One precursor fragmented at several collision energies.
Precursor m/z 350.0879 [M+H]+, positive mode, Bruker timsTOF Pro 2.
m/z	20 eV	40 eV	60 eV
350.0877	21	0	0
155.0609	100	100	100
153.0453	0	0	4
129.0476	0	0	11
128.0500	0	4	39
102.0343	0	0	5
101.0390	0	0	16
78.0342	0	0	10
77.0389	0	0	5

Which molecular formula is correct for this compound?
C18H12FN5S
Top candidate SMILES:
N#Cc1c(CSc2nnc(-c3ccccc3F)[nH]2)cn2ccccc12
